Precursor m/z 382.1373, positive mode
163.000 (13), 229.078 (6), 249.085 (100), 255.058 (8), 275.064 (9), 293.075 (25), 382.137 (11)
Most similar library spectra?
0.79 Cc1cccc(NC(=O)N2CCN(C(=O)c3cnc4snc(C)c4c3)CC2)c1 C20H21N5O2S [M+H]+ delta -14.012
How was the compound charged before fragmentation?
[M+H]+
So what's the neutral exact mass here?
381.1300
Molecular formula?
C18H18F3N3O3
Fragmentation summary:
275.064 C11H10F3N2O3+, 255.058 C11H9F2N2O3+, 249.085 C10H12F3N2O2+, 229.078 C10H11F2N2O2+, 163.000 C6H2F3O2+
Rings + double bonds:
10
Proposed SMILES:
Cc1ccc(NC(=O)N2CCN(C(=O)c3ccoc3C(F)(F)F)CC2)cc1
Instrument:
Orbitrap ID-X
CE:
NCE 15%
